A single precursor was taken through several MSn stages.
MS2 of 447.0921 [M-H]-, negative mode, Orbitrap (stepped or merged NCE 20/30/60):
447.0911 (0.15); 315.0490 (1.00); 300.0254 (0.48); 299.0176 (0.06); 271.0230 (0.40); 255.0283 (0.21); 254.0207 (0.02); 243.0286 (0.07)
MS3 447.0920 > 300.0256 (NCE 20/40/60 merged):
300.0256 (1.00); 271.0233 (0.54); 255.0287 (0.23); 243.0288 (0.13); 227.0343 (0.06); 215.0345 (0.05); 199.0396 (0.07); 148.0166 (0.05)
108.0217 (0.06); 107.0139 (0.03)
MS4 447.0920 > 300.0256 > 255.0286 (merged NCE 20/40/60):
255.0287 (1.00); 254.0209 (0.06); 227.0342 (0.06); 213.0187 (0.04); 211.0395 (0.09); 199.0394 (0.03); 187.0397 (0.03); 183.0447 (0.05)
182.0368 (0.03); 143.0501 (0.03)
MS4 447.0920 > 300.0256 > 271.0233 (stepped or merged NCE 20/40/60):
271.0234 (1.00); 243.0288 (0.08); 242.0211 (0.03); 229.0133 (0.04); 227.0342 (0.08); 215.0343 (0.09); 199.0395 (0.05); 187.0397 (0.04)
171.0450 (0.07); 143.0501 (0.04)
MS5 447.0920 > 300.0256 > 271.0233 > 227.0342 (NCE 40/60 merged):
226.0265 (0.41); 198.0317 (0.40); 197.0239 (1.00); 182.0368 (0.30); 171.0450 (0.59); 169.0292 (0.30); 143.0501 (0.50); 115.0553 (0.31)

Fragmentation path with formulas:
C21H19O11- -(C6H11O4)-> C15H8O7- -(CHO2)-> C14H7O5-
C21H19O11- -(C6H11O4)-> C15H8O7- -(CHO)-> C14H7O6- -(CO2)-> C13H7O4-
Molecular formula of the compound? C21H20O11. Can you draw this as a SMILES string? COc1c(-c2ccc(O)c(OC3OCC(O)C(O)C3O)c2)oc2cc(O)cc(O)c2c1=O. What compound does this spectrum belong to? Quercetin 3-methyl ether 3'-xyloside. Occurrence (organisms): Nymphaea alba, Dacrycarpus dacrydioides.
